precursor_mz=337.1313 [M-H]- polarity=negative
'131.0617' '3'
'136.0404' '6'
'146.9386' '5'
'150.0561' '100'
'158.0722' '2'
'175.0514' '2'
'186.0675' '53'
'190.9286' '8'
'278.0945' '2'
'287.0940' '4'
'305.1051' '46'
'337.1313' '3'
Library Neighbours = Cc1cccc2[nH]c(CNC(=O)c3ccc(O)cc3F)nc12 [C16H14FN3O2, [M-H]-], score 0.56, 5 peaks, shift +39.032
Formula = C18H18N4O3
Fragments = 305.1051 C17H13N4O2-, 287.0940 C17H11N4O-, 186.0675 C10H8N3O-, 150.0561 C8H8NO2-, 136.0404 C7H6NO2-
Rdbe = 12
Groups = ester; amide; methoxy; secondary amine; benzene ring; imidazole
Name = methyl 2-({[(1H-benzimidazol-1-ylmethyl)amino]acetyl}amino)benzoate
Smiles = COC(=O)c1ccccc1NC(=O)CNCn1cnc2ccccc21
Instrument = Orbitrap ID-X
Collision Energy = NCE 15
